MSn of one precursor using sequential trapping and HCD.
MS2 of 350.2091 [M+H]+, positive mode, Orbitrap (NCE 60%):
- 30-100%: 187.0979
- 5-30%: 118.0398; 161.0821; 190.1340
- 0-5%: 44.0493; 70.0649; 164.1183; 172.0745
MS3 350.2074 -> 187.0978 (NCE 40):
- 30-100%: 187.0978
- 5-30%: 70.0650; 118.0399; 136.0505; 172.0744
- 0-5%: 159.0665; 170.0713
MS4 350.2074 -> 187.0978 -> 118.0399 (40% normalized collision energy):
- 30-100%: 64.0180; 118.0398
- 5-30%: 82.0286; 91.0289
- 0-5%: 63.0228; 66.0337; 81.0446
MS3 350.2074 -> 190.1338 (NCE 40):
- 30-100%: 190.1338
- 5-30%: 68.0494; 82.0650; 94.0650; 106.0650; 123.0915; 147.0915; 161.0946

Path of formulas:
C19H24N7+ -(C9H13N3)-> C10H11N4+ -(C4H7N)-> C6H4N3+
C19H24N7+ -(C8H8N4)-> C11H16N3+
Formula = C19H23N7
Smiles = C1CC1c1nc(C)c(C)c(N2CCN(c3ncnc4[nH]ccc34)CC2)n1
